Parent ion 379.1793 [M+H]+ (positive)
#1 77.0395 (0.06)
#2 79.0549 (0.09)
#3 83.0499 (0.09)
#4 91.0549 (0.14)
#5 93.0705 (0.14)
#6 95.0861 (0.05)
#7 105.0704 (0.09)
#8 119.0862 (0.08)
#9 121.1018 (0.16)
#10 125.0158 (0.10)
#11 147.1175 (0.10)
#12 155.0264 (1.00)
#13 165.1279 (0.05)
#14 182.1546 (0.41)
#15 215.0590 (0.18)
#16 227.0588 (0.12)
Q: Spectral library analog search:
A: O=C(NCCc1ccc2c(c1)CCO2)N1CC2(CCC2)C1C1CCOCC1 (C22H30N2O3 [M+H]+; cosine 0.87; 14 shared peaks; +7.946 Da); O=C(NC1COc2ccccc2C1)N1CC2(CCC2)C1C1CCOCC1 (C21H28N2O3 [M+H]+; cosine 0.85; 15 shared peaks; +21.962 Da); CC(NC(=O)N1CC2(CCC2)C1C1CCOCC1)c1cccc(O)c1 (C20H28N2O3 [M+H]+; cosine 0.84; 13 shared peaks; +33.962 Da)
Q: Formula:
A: C20H27ClN2O3
Q: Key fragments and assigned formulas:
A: 227.0588 C10H12ClN2O2+; 215.0590 C9H12ClN2O2+; 182.1546 C11H20NO+; 155.0264 C8H8ClO+; 147.1175 C11H15+; 121.1018 C9H13+; 93.0705 C7H9+; 91.0549 C7H7+
Q: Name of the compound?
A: N-[(4-chloro-3-methoxyphenyl)methyl]-1-(oxan-4-yl)-2-azaspiro[3.3]heptane-2-carboxamide
Q: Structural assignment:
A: COc1cc(CNC(=O)N2CC3(CCC3)C2C2CCOCC2)ccc1Cl
Q: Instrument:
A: Bruker timsTOF Pro 2
Q: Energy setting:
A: 20/40/60 eV combined
Q: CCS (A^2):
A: 195.2
